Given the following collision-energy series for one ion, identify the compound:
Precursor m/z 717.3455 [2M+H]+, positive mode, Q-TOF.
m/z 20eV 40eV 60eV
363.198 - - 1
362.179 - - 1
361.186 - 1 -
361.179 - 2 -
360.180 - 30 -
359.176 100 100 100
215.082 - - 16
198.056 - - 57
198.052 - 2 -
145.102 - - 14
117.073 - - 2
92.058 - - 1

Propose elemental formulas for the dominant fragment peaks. 359.176 C23H23N2O2+; 215.082 C12H11N2O2+; 198.056 C12H8NO2+; 145.102 C11H13+. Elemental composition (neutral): C23H22N2O2. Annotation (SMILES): CC1(Cc2ccccc2)CN(C(=O)c2ccc(Oc3cccnc3)cc2)C1. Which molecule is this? 3-[4-(3-benzyl-3-methylazetidine-1-carbonyl)phenoxy]pyridine.
